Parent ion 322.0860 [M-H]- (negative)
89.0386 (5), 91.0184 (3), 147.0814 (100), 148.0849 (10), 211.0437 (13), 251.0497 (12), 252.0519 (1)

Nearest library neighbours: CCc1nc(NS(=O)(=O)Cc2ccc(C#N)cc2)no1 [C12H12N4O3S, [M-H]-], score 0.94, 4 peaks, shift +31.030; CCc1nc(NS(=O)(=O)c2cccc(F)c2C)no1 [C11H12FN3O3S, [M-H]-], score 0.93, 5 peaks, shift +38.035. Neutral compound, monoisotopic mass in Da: 323.0940. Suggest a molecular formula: C14H17N3O4S. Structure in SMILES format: CCc1nc(NS(=O)(=O)c2cccc3c2OC(C)(C)C3)no1. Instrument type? Bruker timsTOF Pro 2. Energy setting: 40 eV. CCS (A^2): 185.9.
